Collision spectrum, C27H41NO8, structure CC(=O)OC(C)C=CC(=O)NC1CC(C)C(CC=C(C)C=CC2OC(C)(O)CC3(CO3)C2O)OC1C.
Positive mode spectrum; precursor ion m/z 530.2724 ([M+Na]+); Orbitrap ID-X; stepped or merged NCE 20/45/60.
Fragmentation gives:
81.033	4.8 C5H5O+
81.070	8.7 C6H9+
93.069	5.3 C7H9+
98.060	23.1 C5H8NO+
105.070	4.1 C8H9+
119.085	3.7 C9H11+
133.101	3.6 C10H13+
154.086	6.4 C8H12NO2+
208.133	3.7 C12H18NO2+
318.207	4.6 C19H28NO3+
340.188	38.0 C19H27NNaO3+
342.204	5.3 C19H29NNaO3+
354.205	4.1
370.199	4.1 C20H29NNaO4+
380.221	8.7
400.210	5.3 C21H31NNaO5+
410.231	14.3 C23H33NNaO4+
452.242	5.6 C25H35NNaO5+
470.251	24.2 C25H37NNaO6+
530.272	100.0 C27H41NNaO8+
